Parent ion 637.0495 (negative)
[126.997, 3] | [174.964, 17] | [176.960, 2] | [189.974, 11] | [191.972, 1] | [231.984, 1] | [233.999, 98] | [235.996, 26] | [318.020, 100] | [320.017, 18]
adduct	[2M-H]-
neutral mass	319.0281
formula	C12H14ClNO5S
smiles	O=C(O)CC1CN(S(=O)(=O)c2ccc(Cl)cc2)CCO1
instrument	Bruker timsTOF Pro 2
collision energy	20/40/60 eV combined
ccs	239.5
